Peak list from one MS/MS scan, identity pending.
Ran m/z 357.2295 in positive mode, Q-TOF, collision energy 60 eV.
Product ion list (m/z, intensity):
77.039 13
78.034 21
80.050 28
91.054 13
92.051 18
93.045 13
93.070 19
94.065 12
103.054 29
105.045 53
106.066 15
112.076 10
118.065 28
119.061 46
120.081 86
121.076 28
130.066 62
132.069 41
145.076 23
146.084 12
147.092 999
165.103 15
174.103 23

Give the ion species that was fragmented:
[M+H]+
Give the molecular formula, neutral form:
C20H28N4O2
Suggested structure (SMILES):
c1cnc(C(=O)N2CCCC(C(=O)NCC3CC3)C2)cc1N1CCCC1
